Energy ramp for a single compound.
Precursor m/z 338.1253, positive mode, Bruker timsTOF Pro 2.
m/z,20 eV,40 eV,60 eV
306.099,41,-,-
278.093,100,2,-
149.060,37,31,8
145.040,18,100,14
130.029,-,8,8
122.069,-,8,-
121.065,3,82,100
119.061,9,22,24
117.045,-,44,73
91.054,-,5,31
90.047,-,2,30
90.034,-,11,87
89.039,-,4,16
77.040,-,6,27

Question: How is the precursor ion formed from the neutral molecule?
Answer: [M+H]+
Question: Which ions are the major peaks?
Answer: 306.099 C16H12N5O2+; 149.060 C9H9O2+; 121.065 C8H9O+; 91.054 C7H7+; 90.047 C7H6+; 90.034 C6H4N+; 89.039 C7H5+; 77.040 C6H5+
Question: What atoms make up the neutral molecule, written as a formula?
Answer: C17H15N5O3
Question: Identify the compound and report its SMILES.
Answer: COC(=O)c1ccc(CNC(=O)c2cccc(-n3cnnn3)c2)cc1
Question: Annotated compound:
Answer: methyl 4-({[3-(1H-1,2,3,4-tetrazol-1-yl)phenyl]formamido}methyl)benzoate
